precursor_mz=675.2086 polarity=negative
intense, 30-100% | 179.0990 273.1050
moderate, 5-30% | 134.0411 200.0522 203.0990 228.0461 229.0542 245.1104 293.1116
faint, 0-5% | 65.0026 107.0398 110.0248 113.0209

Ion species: [2M-H]-. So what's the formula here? C16H16F2N2O4. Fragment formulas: 228.0461 C13H7FNO2-; 179.0990 C10H12FN2-; 134.0411 C8H5FN-; 113.0209 C6H3F2-. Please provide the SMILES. CN(C)C(CNC(=O)c1cc(C(=O)O)co1)c1c(F)cccc1F. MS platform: Bruker timsTOF Pro 2. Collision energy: 60 eV. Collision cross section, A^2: 255.1.
